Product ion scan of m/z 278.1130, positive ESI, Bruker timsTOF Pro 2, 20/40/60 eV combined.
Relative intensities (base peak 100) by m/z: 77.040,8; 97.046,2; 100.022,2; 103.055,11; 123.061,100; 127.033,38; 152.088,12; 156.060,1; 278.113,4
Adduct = [M+H]+
Neutral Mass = 277.1049
Precursor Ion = C14H17FN3S+
Fragments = 152.088 C9H11FN+, 127.033 C5H7N2S+, 123.061 C8H8F+, 103.055 C8H7+, 77.040 C6H5+
Diagnostic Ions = 77.040 = phenyl
Formula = C14H16FN3S
Rdbe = 8
Groups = secondary amine; benzene ring; aryl fluoride
Smiles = c1(F)cc(CNCc2nnc(C3CC3)s2)ccc1C
